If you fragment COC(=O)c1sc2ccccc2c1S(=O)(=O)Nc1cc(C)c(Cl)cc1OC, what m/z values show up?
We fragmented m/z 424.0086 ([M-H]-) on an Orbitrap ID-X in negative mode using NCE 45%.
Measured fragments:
strong (above 30% of base peak): m/z 314.0042	270.0142	133.0111
medium (5-30%): m/z 345.0224	312.9960	298.9806	286.0093	274.0089	265.0557	191.0165	163.0216	147.0141	134.0064
weak (below 5%): m/z 424.0079	300.0254	264.0480
